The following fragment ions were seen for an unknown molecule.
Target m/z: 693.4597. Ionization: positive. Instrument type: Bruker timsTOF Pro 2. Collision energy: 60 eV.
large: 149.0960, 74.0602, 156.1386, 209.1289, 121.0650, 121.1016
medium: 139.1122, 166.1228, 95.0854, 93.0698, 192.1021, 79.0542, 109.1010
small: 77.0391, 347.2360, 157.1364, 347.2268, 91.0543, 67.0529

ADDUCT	[2M+H]+
FORMULA	C20H30N2O3
SMILES	COc1cccc(CC(C)NC(=O)NC2CCOC3(CCCC3)C2)c1
